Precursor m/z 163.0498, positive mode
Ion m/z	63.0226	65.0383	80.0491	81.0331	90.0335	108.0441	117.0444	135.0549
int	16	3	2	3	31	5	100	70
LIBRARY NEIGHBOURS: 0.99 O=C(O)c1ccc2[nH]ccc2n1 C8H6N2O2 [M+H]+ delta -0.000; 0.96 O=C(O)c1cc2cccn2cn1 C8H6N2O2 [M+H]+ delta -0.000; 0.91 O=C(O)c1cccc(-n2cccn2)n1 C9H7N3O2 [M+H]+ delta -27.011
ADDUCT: [M+H]+
NEUTRAL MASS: 162.0429
FORMULA: C8H6N2O2
PRECURSOR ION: C8H7N2O2+
RDBE: 7
SMILES: O=C(O)c1ccc2cc[nH]c2n1
INSTRUMENT: Orbitrap ID-X
COLLISION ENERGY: 60% (normalized)
